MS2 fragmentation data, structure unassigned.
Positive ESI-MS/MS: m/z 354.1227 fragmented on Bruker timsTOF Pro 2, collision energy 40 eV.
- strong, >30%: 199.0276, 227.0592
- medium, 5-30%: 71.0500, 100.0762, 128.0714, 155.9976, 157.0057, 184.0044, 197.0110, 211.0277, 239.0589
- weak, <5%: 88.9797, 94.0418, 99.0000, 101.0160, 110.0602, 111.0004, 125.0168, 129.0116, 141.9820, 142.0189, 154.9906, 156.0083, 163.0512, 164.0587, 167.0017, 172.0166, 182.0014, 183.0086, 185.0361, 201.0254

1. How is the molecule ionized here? [M+H]+
2. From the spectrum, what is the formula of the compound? C16H20ClN3O4
3. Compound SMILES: CCOc1c(Cl)cc(-c2noc(C3OCCC3CN)n2)cc1OC
